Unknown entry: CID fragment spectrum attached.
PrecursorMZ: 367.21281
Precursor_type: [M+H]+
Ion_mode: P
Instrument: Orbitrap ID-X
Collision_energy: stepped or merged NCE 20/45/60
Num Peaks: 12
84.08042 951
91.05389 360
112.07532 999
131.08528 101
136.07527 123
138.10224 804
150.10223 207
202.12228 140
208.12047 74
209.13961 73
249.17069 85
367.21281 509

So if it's [M+H]+, the molecule itself is 367.21281 - 1.0073 = 366.2055 Da.
The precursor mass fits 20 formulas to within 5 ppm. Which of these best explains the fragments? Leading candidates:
C21H26N4O2 -0.1 ppm, 100%
C18H27FN4O3 -3.2 ppm, 100%
C14H23FN10O +4.1 ppm, 98%
Fragment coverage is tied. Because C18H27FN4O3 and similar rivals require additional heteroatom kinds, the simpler C21H26N4O2 is chosen (-0.1 ppm; RDBE 11).
Major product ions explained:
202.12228 C13H16NO+, loss of C8H11N3O
150.10223 C8H12N3+, loss of C13H15NO2
138.10224 C7H12N3+, loss of C14H15NO2
136.07527 C8H10NO+, loss of C13H17N3O
112.07532 C6H10NO+, loss of C15H17N3O
91.05389 C7H7+, loss of C14H20N4O2; benzyl/tropylium
84.08042 C5H10N+, loss of C16H17N3O2; tetrahydropyridinium (piperidine type)
Bond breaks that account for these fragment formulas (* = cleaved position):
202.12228 *C1CCCN(C(=O)Cc2ccccc2)C1
138.10224 *Nc1c2c(nn1C)CCC2
136.07527 *N(*)C(=O)Cc1ccccc1
91.05389 *Cc1ccccc1
Note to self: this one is Cn1nc2c(c1NC(=O)C1CCCN(C(=O)Cc3ccccc3)C1)CCC2, C21H26N4O2.
